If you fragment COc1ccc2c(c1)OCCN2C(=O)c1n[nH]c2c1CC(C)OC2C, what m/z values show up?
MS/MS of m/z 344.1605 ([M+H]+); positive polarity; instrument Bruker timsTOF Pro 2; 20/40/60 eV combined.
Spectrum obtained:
(67.0179,6%)
(77.0386,4%)
(80.0494,2%)
(135.0560,49%)
(150.0555,3%)
(165.0787,3%)
(179.0824,100%)
(344.1611,15%)
